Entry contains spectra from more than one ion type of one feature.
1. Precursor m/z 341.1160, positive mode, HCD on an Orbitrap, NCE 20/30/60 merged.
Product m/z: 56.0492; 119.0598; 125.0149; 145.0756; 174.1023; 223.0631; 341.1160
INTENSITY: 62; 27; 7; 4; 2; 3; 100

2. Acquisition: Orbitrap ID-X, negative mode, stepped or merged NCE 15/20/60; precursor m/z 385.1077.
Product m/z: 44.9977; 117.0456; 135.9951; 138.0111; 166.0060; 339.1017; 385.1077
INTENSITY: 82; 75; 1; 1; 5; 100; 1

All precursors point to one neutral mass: 340.1087 from 341.1160 as [M+H]+; 340.1095 from 385.1077 as [M+HCOO]-.
{"formula": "C18H17ClN4O", "fragments": "from the [M+HCOO]- precursor, 339.1017 C18H16ClN4O-; 166.0060 C8H5ClNO-; 117.0456 C7H5N2-", "smiles": "O=C(NCc1ccc(Cl)cc1)N1CC(n2cnc3ccccc32)C1"}
